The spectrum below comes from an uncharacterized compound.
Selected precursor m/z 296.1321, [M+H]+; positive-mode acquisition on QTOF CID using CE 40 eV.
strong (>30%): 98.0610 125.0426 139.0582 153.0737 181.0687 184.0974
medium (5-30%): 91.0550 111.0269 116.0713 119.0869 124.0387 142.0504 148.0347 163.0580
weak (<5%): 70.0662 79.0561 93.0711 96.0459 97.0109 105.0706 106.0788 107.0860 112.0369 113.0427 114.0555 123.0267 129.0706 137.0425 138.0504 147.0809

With [M+H]+ as the ion type, we get M = 296.1321 - 1.0073 = 295.1248.
Got 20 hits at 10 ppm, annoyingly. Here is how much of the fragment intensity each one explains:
C12H22FNO4S -1.8 ppm, 70%
C15H21NO3S +2.1 ppm, 85%
C13H23F2NS2 +2.8 ppm, 61%
C9H22N5O2PS +5.6 ppm, 74%
C8H18FN7O2S +7.3 ppm, 77%
Highest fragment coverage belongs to C15H21NO3S, which deviates by +2.1 ppm and has RDBE 6.
Candidate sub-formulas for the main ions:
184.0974 C9H14NO3+, loss of C6H8S
181.0687 C10H13OS+, loss of C5H9NO2
163.0580 C10H11S+, loss of C5H11NO3
153.0737 C9H13S+, loss of C6H9NO3
139.0582 C8H11S+, loss of C7H11NO3
125.0426 C7H9S+, loss of C8H13NO3
116.0713 C5H10NO2+, loss of C10H12OS
111.0269 C6H7S+, loss of C9H15NO3
98.0610 C5H8NO+, loss of C10H14O2S
Here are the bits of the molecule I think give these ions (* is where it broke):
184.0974 *CCCC(=O)N1CCC(C(=O)O)C1
181.0687 *C(=O)CCCc1cc(C)sc1C
153.0737 *CCCc1cc(C)sc1C
139.0582 *CCc1cc(C)sc1C
The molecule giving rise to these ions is C1CN(C(=O)CCCc2cc(C)sc2C)CC1C(=O)O (C15H21NO3S).
Stereo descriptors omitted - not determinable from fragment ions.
